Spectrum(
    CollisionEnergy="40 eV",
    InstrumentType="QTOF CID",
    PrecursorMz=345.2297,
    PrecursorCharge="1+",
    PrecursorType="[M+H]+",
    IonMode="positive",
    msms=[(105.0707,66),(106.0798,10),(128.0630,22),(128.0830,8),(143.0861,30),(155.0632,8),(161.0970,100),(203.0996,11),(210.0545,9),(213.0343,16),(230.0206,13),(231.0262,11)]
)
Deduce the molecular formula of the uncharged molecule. C19H28N4O2
What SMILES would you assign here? Cc1ccc(CCCC(=O)NC(C)(C)c2noc(CN(C)C)n2)cc1
